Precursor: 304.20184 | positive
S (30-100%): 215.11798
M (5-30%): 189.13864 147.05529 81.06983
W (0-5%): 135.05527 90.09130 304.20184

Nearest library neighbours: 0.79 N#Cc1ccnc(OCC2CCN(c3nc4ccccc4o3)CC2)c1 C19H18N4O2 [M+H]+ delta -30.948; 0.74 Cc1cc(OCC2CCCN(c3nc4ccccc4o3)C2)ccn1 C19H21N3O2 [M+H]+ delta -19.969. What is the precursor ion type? [M+H]+. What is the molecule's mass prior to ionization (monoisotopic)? 303.1947. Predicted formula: C17H25N3O2. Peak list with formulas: 215.11798 C13H15N2O+; 189.13864 C12H17N2+; 147.05529 C8H7N2O+; 135.05527 C7H7N2O+; 81.06983 C6H9+. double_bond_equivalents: 7. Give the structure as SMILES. CC(O)CCNC(=O)Nc1ccccc1N1CC2CCC1C2. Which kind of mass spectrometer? Orbitrap ID-X. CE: 30% (normalized).
